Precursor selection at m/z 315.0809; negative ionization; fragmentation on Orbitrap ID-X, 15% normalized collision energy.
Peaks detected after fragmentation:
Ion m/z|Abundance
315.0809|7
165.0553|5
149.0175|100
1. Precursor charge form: [M-H]-
2. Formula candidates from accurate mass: C16H16N2O3S (0.0 ppm), C10H15F3N2O6 (-0.1 ppm), C13H20ClF3OS (+2.0 ppm), C10H19Cl2FN4O2 (+4.0 ppm); 33 CHNOPSFCl formulas within 5 ppm
3. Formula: C16H16N2O3S
4. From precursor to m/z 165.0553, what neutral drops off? C7H6N2S
5. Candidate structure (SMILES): CC1=CCC(C(=O)O)C(C(=O)Nc2nc3ccccc3s2)C1
